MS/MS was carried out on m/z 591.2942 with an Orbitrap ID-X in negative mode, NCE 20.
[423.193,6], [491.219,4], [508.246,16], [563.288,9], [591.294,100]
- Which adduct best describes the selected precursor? [M-H]-
- Which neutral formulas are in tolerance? C34H47F3OS2 (-1.0 ppm), C32H36N10O2 (-1.3 ppm), C26H48F3O9P (+4.5 ppm), C32H44F3N2O3P (-4.5 ppm); 205 CHNOPSFCl formulas within 5 ppm
- Which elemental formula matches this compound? C32H36N10O2
- Precursor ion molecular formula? C32H35N10O2-
- Annotate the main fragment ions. 508.246 C29H30N7O2-; 491.219 C29H27N6O2-; 423.193 C25H23N6O-
- Compound: Targapremir-210
- Identify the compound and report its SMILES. C1CN(c2ccc3nc(-c4ccc5nc(-c6cccc(OCCCC(=O)NCCCN=[N+]=[N-])c6)[nH]c5c4)[nH]c3c2)CCN1C
